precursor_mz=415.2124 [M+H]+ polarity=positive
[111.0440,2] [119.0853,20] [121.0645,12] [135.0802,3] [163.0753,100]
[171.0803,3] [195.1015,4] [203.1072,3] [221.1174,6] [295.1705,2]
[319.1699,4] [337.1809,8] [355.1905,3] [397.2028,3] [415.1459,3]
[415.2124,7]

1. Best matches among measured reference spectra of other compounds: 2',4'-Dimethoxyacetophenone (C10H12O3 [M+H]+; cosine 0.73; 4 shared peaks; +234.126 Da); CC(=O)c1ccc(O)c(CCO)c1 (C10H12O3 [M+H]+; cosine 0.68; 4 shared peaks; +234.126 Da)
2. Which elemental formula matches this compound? C24H30O6
3. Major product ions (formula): 163.0753 C10H11O2+; 121.0645 C8H9O+; 119.0853 C9H11+
4. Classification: Steroid lactones
5. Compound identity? Eplerenone
6. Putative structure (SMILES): COC(=O)C1CC2=CC(=O)CCC2(C)C23OC2CC2(C)C(CCC24CCC(=O)O4)C13
7. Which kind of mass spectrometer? Orbitrap ID-X
8. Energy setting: NCE 20
